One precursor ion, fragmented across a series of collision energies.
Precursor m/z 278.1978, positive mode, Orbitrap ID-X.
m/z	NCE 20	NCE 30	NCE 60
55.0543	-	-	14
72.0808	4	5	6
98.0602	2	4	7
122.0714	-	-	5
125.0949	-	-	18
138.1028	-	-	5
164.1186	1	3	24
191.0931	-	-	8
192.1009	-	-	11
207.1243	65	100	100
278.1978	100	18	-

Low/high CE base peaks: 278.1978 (C14H24N5O+) / 207.1243 (C10H15N4O+).
So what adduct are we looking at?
[M+H]+
Fragment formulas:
207.1243 C10H15N4O+; 192.1009 C9H12N4O+; 164.1186 C9H14N3+; 125.0949 C6H11N3+; 55.0543 C4H7+
Composition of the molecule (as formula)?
C14H23N5O
Please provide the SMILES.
CC(C)c1nnc2n1CC(NC(=O)N1CCCC1)CC2
